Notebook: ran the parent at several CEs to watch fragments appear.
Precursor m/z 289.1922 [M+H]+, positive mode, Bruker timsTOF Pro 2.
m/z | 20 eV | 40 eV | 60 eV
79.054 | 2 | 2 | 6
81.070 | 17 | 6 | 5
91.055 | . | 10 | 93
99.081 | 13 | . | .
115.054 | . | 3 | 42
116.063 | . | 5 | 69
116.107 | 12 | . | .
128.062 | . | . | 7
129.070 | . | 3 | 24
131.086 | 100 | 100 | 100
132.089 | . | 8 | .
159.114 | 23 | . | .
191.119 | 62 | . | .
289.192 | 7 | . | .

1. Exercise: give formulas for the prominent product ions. 191.119 C11H15N2O+, 159.114 C7H15N2O2+, 131.086 C10H11+, 129.070 C10H9+, 116.107 C6H14NO+, 116.063 C9H8+, 115.054 C9H7+, 99.081 C6H11O+
2. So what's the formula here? C17H24N2O2
3. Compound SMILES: Cc1cccc2c1CCC2NC(=O)NC(C)(CO)C1CC1
